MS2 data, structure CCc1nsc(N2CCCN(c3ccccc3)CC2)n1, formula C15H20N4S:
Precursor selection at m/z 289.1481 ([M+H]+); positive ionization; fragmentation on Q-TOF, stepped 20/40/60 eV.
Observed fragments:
large, > 30 %	289.1489
medium, 5–30 %	106.0656 132.0810 170.0750 134.0967 115.0328 117.0578 142.0437 77.0386 88.0216 156.0594 120.0811
CCS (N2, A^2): 159.0
